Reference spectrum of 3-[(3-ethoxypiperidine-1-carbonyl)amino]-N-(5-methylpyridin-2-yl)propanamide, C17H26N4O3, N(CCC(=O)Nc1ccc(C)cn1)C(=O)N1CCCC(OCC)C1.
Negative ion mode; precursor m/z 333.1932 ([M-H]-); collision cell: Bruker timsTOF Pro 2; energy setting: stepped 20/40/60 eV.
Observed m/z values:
333.1934 [29](C17H25N4O3-) 204.0776 [19](C10H10N3O2-) 161.0717 [5](C9H9N2O-) 149.0718 [6](C8H9N2O-) 107.0622 [100](C6H7N2-)
